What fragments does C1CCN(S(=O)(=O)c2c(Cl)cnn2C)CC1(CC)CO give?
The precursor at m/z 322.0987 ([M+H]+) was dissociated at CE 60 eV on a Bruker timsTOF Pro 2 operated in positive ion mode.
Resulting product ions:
# high (> 30 %)
73.980 / 80.038 [C4H4N2+] / 96.081 [C6H10N+] / 110.097 [C7H12N+]
# mid (5–30 %)
79.055 [C6H7+] / 81.058 [C5H7N+] / 82.066 [C5H8N+] / 87.996 / 88.980 / 131.001
